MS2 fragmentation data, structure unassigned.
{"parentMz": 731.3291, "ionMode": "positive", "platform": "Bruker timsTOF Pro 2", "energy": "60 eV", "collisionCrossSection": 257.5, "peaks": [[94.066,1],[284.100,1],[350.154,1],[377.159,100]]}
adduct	[2M+Na]+
formula	C19H22N4O3
smiles	N1(Cc2cccc(-c3noc(C4(C)CCC(=O)NC4)n3)c2)CCCC1=O
